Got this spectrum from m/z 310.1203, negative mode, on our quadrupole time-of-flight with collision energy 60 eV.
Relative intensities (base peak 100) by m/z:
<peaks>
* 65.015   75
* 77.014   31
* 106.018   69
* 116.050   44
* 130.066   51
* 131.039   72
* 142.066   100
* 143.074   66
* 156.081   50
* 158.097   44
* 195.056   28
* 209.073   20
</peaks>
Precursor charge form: [M-H]-
Which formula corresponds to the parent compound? C17H17N3O3
List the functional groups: carboxylic acid, amide, benzene ring
Write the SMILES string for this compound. CC1CCCN(C(=O)c2cnc(C(=O)O)cn2)c2ccccc21
Known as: 5-(5-methyl-2,3,4,5-tetrahydro-1H-1-benzazepine-1-carbonyl)pyrazine-2-carboxylic acid
